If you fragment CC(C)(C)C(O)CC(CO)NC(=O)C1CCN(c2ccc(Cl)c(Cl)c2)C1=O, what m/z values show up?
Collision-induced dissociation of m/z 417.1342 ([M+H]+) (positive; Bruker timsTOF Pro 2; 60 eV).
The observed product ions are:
Ion m/z	rel. int.	label
79.054	107
81.070	211	C6H9+
83.086	192	C6H11+
109.102	450	C8H13+
110.060	119	C6H8NO+
130.066	94
144.961	80	C6H3Cl2+
164.027	261	C9H7ClN+
165.034	248
171.972	623	C7H4Cl2N+
173.988	225	C7H6Cl2N+
193.029	127
200.003	355	C9H8Cl2N+
221.025	261
227.999	982	C10H8Cl2NO+
255.993	999	C11H8Cl2NO2+
279.009	137	C13H9Cl2N2O+
297.018	82
